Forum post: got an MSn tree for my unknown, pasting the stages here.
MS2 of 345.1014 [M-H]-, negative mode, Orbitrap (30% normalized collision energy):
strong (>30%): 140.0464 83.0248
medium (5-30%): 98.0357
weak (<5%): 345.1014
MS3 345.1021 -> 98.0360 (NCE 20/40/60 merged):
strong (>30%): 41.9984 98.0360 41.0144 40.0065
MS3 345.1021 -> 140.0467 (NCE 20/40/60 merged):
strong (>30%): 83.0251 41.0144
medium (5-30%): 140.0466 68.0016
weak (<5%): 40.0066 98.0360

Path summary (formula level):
C16H17N4O3S- -(C13H13NO2S)-> C3H4N3O-
C16H17N4O3S- -(C11H11NOS)-> C5H6N3O2-
Question: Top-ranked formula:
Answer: C16H18N4O3S
Question: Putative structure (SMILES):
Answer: CC(=O)NC1=NN(C(C)=O)C2(S1)C(=O)N(C)c1c(C)cc(C)cc12
